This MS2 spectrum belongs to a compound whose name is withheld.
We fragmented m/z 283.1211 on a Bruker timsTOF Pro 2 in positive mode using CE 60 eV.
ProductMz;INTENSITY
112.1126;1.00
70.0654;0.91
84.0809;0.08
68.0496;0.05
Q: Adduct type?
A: [M+H]+
Q: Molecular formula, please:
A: C14H19ClN2O2
Q: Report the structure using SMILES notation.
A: CCCN1CCCC1C(=O)Nc1ccc(O)c(Cl)c1
